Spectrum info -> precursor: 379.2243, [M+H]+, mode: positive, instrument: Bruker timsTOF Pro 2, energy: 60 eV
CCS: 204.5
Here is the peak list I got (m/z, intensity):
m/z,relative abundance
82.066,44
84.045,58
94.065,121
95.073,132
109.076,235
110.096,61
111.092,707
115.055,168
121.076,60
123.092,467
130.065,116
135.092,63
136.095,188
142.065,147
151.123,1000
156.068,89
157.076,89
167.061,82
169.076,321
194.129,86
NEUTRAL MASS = 378.2168
PRECURSOR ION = C21H27N6O+
FRAGMENTS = 151.123 C9H15N2+, 123.092 C7H11N2+, 111.092 C6H11N2+
FORMULA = C21H26N6O
RDBE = 12
GROUPS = urea, benzene ring, pyrazole
SMILES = CCC(NC(=O)N1Cc2cnn(-c3ccccc3)c2C1)c1c(C)nn(C)c1C
